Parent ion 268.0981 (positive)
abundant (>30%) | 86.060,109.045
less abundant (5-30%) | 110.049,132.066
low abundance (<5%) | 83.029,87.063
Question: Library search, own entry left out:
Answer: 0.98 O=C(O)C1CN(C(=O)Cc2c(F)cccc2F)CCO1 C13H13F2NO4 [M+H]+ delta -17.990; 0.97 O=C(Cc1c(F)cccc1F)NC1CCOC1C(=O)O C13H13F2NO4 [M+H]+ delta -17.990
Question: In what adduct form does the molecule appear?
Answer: [M+H]+
Question: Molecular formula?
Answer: C13H14FNO4
Question: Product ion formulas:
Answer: 132.066 C5H10NO3+; 109.045 C7H6F+; 86.060 C4H8NO+
Question: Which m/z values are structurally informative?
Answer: 109.045 = fluorobenzyl
Question: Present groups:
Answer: carboxylic acid, amide, benzene ring, morpholine, aryl fluoride
Question: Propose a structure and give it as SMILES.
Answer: O=C(O)C1CN(C(=O)Cc2cccc(F)c2)CCO1
Question: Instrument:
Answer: Bruker timsTOF Pro 2
Question: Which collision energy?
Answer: 40 eV
Question: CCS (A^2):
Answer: 155.6
